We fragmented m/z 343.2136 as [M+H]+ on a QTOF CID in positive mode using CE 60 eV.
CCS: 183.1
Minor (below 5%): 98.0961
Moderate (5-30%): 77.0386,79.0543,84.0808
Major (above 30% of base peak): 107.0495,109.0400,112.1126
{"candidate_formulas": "C19H26N4O2 (+2.2 ppm), C18H31ClN2O2 (-3.2 ppm), C14H24F2N8 (-8.4 ppm), C16H27F5N2 (-9.1 ppm), C17H25F3N4 (+9.3 ppm); 33 CHNOPSFCl formulas within 10 ppm", "formula": "C19H26N4O2", "fragments": "112.1126 C7H14N+; 109.0400 C5H5N2O+; 107.0495 C7H7O+; 84.0808 C5H10N+; 77.0386 C6H5+", "smiles": "CCN1CCCC1CN(Cc1ccc(O)cc1)C(=O)c1cn[nH]c1C"}
